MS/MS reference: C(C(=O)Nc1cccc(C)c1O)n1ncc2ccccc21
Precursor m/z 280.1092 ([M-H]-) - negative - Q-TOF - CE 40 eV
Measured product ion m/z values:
up to 5%: 102.0346 [C7H4N-],107.0381 [C6H5NO-]. 5 to 30%: 117.0456 [C7H5N2-],121.0531 [C7H7NO-],148.0406 [C8H6NO2-]. over 30%: 122.0604 [C7H8NO-].
CCS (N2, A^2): 167.3
